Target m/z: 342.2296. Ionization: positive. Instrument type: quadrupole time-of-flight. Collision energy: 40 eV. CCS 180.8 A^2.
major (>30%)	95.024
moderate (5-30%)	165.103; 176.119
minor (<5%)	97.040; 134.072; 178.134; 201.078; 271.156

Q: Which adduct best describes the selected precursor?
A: [M+H]+
Q: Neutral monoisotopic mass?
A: 341.2216
Q: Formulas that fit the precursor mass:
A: C19H27N5O (+2.2 ppm), C13H29F2N5O3 (-4.5 ppm), C18H31NO5 (+6.2 ppm), C16H31N5OS (-7.6 ppm); 17 CHNOPSFCl formulas within 10 ppm
Q: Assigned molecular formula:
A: C19H27N5O
Q: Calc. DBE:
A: 9
Q: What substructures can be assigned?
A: amide, pyridine, pyrrolidine, pyrazole
Q: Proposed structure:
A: CCC(CC)n1ccc(C(=O)N(C)c2cccnc2N2CCCC2)n1
